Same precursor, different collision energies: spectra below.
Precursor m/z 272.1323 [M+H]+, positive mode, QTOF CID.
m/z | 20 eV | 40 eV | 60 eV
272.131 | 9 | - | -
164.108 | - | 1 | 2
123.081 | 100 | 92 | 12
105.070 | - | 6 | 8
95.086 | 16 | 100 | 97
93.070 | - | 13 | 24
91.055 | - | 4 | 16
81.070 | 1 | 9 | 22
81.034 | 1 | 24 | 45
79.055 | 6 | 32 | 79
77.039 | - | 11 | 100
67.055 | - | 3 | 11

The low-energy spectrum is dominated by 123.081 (C8H11O+), the high-energy spectrum by 77.039 (C6H5+).
What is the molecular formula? C13H21NO3S
Top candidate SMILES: C1CCC(NC(=O)C2C3CCCCC32)CS1(=O)=O
